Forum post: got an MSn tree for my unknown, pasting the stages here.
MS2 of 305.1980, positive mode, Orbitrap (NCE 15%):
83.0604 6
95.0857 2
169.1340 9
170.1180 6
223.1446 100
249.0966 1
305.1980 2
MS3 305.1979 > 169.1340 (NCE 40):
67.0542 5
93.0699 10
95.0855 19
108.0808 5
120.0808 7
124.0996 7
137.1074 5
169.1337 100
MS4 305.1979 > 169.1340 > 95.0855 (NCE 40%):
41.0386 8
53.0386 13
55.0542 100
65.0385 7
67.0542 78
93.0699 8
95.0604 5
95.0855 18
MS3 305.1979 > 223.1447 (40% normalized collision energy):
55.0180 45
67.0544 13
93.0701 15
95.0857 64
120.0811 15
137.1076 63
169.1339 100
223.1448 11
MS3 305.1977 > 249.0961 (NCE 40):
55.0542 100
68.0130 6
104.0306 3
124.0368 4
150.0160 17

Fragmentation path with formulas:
C16H25N4O2+ -(C7H8N2O)-> C9H17N2O+ -(C2H6N2O)-> C7H11+
C16H25N4O2+ -(C4H6N2)-> C12H19N2O2+
In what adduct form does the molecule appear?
[M+H]+
What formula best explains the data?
C16H24N4O2
Structure, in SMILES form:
COCC1(c2noc(CCn3cc(C)cn3)n2)CCCCC1
